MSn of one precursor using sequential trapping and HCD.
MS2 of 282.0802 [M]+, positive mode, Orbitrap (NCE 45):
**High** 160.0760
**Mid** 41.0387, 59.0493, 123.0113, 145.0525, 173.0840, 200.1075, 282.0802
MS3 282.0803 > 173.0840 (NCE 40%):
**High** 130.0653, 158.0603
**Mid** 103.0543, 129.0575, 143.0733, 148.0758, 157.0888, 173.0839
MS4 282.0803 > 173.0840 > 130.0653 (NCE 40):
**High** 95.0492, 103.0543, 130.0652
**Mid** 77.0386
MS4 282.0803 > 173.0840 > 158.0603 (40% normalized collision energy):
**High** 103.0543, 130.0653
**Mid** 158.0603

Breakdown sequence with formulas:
C13H16NO4S+ -(C2H5O3S)-> C11H11NO+ -(C2H3O)-> C9H8N+
C13H16NO4S+ -(C2H5O3S)-> C11H11NO+ -(CH3)-> C10H8NO+
Which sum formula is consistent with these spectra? C13H16NO4S+
Annotated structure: c1cc2cc(OC)ccc2[n+](CCCS(=O)(=O)O)c1
